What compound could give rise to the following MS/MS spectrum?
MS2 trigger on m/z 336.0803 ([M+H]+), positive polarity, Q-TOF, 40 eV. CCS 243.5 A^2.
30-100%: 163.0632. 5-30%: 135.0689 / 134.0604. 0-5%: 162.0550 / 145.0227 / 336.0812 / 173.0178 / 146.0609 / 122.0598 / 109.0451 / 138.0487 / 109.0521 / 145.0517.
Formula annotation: C17H15ClFNO3. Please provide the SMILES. O=C1CCc2ccc(OCCOc3ccc(F)cc3Cl)cc2N1.
